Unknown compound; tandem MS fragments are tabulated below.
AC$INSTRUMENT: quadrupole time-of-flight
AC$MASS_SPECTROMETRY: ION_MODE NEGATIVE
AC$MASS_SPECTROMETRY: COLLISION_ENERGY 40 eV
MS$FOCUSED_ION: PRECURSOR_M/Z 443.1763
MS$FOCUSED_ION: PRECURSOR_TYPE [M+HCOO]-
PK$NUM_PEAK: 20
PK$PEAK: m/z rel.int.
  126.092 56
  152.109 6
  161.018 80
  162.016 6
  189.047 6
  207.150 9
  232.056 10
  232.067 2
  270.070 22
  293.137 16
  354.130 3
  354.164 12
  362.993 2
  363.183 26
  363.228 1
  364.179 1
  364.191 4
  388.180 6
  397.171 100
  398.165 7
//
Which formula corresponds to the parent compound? C21H26N4O2S
Proposed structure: C1CCC(CC(=O)NC2CCN(C(=O)c3cnc(-c4ccncc4)s3)CC2)C1
